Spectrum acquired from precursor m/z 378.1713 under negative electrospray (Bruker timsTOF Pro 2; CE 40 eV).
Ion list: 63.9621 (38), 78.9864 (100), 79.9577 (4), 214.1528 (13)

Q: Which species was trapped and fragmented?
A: [M+HCOO]-
Q: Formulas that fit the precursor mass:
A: C14H25ClFN5O (-0.2 ppm), C14H27N3O4S (+2.6 ppm), C14H27F4NOS (-5.6 ppm), C13H26F3NO5 (-9.6 ppm); 33 CHNOPSFCl formulas within 10 ppm
Q: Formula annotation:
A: C14H27N3O4S
Q: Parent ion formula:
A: C15H28N3O6S-
Q: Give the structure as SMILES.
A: CC1CN(C(C)CNC(=O)NC2CCS(=O)(=O)C2)CC(C)O1
